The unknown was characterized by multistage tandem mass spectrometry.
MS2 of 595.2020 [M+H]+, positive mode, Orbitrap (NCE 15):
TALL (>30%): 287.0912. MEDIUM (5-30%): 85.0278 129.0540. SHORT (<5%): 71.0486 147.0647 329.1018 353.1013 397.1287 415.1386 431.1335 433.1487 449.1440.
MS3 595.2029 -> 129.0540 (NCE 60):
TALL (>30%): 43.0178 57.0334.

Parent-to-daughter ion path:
C28H35O14+ -(C22H26O11)-> C6H9O3+
{"formula": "C28H34O14", "class": "Phenylpropanoids and polyketides > Flavonoids", "np_class": "Shikimates and Phenylpropanoids > Flavonoids", "smiles": "COc1ccc(C2CC(=O)c3c(O)cc(OC4OC(CO)C(O)C(O)C4OC4OC(C)C(O)C(O)C4O)cc3O2)cc1", "name": "Poncirin", "reported_from": "Citrus maxima, Citrus trifoliata, Citrus reticulata and 4 more"}
